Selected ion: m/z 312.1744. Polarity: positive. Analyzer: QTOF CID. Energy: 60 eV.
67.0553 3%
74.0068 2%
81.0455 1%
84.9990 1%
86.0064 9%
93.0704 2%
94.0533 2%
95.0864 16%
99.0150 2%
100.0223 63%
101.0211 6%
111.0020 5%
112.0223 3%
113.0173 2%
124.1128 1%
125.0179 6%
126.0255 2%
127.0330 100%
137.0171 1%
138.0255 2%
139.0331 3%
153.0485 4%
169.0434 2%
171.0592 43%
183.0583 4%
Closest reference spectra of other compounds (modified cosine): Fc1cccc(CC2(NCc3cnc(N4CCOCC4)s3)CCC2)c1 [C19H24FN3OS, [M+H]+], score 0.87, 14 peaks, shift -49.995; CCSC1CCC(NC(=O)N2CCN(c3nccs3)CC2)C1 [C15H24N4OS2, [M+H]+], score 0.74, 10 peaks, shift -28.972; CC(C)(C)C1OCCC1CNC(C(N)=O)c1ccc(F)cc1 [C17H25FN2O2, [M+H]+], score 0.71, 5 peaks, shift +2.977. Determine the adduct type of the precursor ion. [M+H]+. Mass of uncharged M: 311.1667. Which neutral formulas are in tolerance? C15H25N3O2S (+1.2 ppm), C13H27FNO4P (+3.1 ppm), C12H24ClF2N5 (-5.5 ppm), C17H23F2NO2 (-8.2 ppm), C11H21N9S (+9.8 ppm); 25 CHNOPSFCl formulas within 10 ppm. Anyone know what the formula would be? C15H25N3O2S. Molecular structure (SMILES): OC1(CNCc2cnc(N3CCOCC3)s2)CCCCC1.
